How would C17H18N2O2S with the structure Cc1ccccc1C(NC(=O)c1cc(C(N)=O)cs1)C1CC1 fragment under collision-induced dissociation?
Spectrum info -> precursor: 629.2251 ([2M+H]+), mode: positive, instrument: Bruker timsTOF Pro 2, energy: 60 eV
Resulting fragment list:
<mass>145.102 179.027 117.070 153.996 143.050</mass>
<i>100 11 7 4 4</i>
